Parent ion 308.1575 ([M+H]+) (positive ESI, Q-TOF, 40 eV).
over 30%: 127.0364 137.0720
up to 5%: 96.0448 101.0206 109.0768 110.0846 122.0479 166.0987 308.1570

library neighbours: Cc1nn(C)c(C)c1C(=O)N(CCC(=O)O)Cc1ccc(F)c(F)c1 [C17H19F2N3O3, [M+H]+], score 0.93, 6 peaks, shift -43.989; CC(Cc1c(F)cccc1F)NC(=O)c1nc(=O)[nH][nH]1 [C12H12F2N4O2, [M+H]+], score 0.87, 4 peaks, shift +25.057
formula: C16H19F2N3O
groups: amide, benzene ring, pyrazole, aryl fluoride
smiles: CCN(Cc1c(F)cccc1F)C(=O)c1c(C)nn(C)c1C
name: N-[(2,6-difluorophenyl)methyl]-N-ethyl-1,3,5-trimethyl-1H-pyrazole-4-carboxamide
